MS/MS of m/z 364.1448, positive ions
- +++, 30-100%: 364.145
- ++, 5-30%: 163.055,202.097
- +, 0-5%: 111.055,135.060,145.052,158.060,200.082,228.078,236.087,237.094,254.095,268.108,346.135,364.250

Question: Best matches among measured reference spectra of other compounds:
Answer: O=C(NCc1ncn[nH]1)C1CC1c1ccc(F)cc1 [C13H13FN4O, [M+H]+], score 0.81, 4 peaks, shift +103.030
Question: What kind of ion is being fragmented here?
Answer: [M+H]+
Question: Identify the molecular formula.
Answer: C21H18FN3O2
Question: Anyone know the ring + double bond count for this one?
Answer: 14
Question: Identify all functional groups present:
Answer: amide; benzene ring; pyrimidine; aryl fluoride
Question: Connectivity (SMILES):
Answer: Cc1ccnc(Oc2ccc(NC(=O)C3CC3c3ccc(F)cc3)cc2)n1
Question: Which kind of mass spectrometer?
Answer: Orbitrap ID-X
Question: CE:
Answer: NCE 20
